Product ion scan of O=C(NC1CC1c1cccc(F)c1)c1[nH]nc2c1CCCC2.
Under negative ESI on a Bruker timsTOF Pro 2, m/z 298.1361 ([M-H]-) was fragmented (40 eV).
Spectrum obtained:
71.040; 3
121.075; 100 [C7H9N2-]
122.074; 35
224.023; 2
